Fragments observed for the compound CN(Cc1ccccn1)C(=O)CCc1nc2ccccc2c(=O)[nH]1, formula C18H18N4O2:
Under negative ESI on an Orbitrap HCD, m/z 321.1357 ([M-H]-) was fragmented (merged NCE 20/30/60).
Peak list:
41.9980 Th / 3 [CNO-]
171.0558 Th / 100 [C10H7N2O-]
187.0733 Th / 8
199.0515 Th / 100 [C11H7N2O2-]
275.0548 Th / 5
321.1362 Th / 60 [C18H17N4O2-]
